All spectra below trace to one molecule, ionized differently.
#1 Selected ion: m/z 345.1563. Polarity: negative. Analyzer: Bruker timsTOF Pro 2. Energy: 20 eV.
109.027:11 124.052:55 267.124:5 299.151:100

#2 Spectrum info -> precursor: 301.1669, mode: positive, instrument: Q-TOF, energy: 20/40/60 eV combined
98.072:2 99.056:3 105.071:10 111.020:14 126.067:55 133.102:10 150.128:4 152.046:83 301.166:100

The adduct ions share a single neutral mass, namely 300.1581 from 345.1563 as [M+HCOO]-, 300.1596 from 301.1669 as [M+H]+.
{"formula": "C16H20N4O2", "fragments": "from the [M+HCOO]- precursor, 299.151 C16H19N4O2-, 267.124 C15H15N4O-, 124.052 C5H6N3O-", "smiles": "Cc1cccc(C(C)CNC(=O)Nc2cncnc2OC)c1"}
